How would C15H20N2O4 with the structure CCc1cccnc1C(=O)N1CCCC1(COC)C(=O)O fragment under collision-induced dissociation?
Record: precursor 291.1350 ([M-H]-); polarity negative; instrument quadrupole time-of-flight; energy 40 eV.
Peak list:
abundant (>30%): 199.0858 [C12H11N2O-], 187.1237 [C12H15N2-]
less abundant (5-30%): 173.0735 [C10H9N2O-], 144.0684 [C6H10NO3-], 130.0663
